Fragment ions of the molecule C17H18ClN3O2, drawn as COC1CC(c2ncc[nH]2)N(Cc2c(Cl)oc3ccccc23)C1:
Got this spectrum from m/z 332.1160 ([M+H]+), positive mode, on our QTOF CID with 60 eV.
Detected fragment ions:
75.0235 26
101.0392 269
102.0468 318
129.0461 27
137.0160 658
165.0110 999
